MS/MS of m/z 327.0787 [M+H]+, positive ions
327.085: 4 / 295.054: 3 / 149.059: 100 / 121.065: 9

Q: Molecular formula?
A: C17H14N2O3S
Q: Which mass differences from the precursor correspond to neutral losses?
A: CH4O (methanol) to 295.054
Q: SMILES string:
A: COC(=O)c1ccc(CSc2nc(=O)c3ccccc3[nH]2)cc1
Q: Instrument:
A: Orbitrap ID-X
Q: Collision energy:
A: NCE 30
